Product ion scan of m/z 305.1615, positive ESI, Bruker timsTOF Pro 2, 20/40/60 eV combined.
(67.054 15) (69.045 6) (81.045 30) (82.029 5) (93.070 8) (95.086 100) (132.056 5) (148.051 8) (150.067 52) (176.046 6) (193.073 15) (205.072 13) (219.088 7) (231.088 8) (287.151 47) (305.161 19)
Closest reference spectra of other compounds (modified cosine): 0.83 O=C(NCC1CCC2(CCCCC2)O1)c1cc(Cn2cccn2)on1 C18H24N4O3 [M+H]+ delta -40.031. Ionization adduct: [M+H]+. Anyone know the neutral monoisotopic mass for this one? 304.1535. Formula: C15H20N4O3. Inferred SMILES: CC1(C)CCC(CNC(=O)c2cc(Cn3cccn3)on2)O1.
